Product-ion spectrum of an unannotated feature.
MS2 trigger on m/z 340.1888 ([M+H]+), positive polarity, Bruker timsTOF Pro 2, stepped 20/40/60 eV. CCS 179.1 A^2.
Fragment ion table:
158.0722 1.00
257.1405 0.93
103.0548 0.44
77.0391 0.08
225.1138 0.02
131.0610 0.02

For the [M+H]+ case the neutral comes to 340.1888 - 1.0073 = 339.1815 Da.
Mass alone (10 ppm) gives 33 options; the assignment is C17H21N7O, error +2.3 ppm, RDBE 11.
Subformula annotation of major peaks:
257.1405 C14H17N4O+, loss of C3H5N3
158.0722 C9H8N3+, loss of C8H14N4O
77.0391 C6H5+, loss of C11H17N7O; phenyl
Substructure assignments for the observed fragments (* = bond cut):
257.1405 *C1CC(OC)CN1Cc1cnn(-c2ccccc2)n1
158.0722 *Cc1cnn(-c2ccccc2)n1
77.0391 *c1ccccc1
Spectrum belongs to 4-{[(2S,4R)-4-methoxy-2-(4-methyl-4H-1,2,4-triazol-3-yl)pyrrolidin-1-yl]methyl}-2-phenyl-2H-1,2,3-triazole (C17H21N7O); structure given as COC1CC(c2nncn2C)N(Cc2cnn(-c3ccccc3)n2)C1.
